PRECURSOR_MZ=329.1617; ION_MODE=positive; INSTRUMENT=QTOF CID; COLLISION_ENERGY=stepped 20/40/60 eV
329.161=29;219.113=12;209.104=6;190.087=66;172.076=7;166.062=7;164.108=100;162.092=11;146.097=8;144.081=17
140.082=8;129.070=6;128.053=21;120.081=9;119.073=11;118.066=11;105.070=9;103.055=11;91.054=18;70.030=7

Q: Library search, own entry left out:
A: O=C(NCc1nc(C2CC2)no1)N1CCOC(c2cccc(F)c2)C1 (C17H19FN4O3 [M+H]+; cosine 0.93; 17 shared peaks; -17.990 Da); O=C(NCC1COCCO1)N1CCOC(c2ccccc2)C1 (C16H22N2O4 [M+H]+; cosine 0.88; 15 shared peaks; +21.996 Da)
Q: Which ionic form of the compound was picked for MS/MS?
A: [M+H]+
Q: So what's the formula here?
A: C17H20N4O3
Q: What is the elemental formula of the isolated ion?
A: C17H21N4O3+
Q: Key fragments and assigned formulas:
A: 219.113 C12H15N2O2+, 190.087 C11H12NO2+, 164.108 C10H14NO+, 144.081 C10H10N+, 91.054 C7H7+
Q: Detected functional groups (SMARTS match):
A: urea; benzene ring; morpholine
Q: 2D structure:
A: O=C(NCc1nc(C2CC2)no1)N1CCOC(c2ccccc2)C1
Q: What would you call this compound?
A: N-[(3-cyclopropyl-1,2,4-oxadiazol-5-yl)methyl]-2-phenylmorpholine-4-carboxamide
